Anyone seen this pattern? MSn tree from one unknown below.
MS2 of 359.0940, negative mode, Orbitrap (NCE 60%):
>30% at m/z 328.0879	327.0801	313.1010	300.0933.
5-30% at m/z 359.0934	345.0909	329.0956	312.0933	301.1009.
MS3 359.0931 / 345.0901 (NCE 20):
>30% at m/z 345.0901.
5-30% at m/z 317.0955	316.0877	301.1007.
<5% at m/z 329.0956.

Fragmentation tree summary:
C20H12FN4O2-, minus N gives C20H12FN3O2-
- State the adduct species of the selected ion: [M-H]-
- Proposed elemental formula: C20H13FN4O2
- Molecule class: Organoheterocyclic compounds > Azoles > Imidazoles
- Structure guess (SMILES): O=[N+]([O-])c1ccc(-c2nc(-c3ccc(F)cc3)c(-c3ccncc3)[nH]2)cc1
